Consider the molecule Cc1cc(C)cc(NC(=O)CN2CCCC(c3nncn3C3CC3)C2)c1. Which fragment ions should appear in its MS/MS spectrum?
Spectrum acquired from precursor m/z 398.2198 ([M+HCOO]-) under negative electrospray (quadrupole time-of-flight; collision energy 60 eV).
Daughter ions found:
DOMINANT [over 30%]: 120.082 122.072 177.103. INTERMEDIATE [5 to 30%]: 134.073 160.076 163.096 163.100 312.183.
CCS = 202.2
